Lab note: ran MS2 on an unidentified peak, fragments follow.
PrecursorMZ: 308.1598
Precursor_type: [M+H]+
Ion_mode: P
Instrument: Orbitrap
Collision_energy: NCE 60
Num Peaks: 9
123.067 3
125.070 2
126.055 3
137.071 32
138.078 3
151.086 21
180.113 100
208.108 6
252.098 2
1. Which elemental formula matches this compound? C15H21N3O4
2. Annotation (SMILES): COc1cc(N2CCN(C(=O)OC(C)(C)C)CC2=O)ccn1
